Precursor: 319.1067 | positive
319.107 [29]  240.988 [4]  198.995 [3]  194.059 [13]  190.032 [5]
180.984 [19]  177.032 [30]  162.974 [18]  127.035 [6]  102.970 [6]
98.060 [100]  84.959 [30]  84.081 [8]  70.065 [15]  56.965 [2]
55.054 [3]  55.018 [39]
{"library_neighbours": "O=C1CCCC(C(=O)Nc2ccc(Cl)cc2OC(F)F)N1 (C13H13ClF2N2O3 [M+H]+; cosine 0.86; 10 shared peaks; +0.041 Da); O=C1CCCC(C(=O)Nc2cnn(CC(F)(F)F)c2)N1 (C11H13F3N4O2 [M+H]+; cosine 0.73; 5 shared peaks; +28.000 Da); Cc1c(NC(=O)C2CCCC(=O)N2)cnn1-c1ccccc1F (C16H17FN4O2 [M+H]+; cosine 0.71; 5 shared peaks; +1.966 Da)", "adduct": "[M+H]+", "formula": "C14H14F4N2O2", "diagnostic_ions": "84.081 = tetrahydropyridinium (piperidine type)", "smiles": "O=C1CCCC(C(=O)NCc2ccc(F)cc2C(F)(F)F)N1", "instrument": "Orbitrap ID-X", "collision_energy": "NCE 20/30/60 merged"}
